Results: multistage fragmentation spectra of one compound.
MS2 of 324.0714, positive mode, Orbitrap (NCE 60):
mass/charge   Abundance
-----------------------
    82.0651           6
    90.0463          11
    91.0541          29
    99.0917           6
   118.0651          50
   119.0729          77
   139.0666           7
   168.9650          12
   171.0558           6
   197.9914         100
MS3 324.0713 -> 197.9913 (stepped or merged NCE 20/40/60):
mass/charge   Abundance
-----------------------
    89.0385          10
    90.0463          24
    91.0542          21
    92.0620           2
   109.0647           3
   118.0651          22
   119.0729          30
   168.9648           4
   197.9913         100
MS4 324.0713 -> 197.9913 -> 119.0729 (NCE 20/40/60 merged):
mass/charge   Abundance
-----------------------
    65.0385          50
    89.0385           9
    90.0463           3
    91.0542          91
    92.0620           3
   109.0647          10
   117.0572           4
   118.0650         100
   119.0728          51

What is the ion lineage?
C14H19BrN3O+ -(C6H10N2O)-> C8H9BrN+ -(Br)-> C8H9N+
adduct: [M+H]+
formula: C14H18BrN3O
smiles: Cc1ccc(NCc2nc(CC(C)C)no2)cc1Br
